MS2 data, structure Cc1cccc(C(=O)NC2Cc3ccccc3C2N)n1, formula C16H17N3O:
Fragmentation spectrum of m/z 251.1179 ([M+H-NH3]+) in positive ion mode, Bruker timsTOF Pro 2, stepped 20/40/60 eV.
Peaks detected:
92.050 100
233.108 77
251.119 76
115.055 30
120.045 18
130.067 6
110.060 5
CCS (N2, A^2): 165.7
